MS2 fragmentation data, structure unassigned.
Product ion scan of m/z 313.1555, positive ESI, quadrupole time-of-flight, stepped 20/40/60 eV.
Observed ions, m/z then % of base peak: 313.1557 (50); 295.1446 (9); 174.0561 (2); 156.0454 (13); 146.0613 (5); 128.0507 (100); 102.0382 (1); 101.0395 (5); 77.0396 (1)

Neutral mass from [M+H]+: 313.1555 - 1.0073 = 312.1482 Da.
Of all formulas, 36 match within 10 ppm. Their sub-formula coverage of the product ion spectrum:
C11H20N8OS +0.5 ppm, 91%
C18H20N2O3 +2.7 ppm, 99%
C8H18F2N8O3 +3.9 ppm, 94%
C16H17FN6 -5.3 ppm, 91%
With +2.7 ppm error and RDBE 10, C18H20N2O3 fits the fragments better than the alternatives.
Annotated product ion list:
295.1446 C18H19N2O2+, loss of water (H2O)
156.0454 C10H6NO+, loss of C8H15NO2
146.0613 C9H8NO+, loss of C9H13NO2
128.0507 C9H6N+, loss of C9H15NO3
Annotation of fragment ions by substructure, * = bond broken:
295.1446 *C(=O)CCC1CCCN(C(=O)c2nccc3ccccc23)C1
156.0454 *C(=O)c1nccc2ccccc12
128.0507 *c1nccc2ccccc12
The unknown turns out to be 3-[1-(isoquinoline-1-carbonyl)piperidin-3-yl]propanoic acid; its formula is C18H20N2O3 and its SMILES is O=C(O)CCC1CCCN(C(=O)c2nccc3ccccc23)C1.
